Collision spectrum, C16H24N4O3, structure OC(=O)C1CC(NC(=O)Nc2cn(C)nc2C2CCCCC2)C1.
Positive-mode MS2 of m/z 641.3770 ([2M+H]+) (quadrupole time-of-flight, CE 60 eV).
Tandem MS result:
++, 5-30%: 116.0695 163.1224 239.1145
+++, 30-100%: 206.1291 321.1923
CCS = 262.5
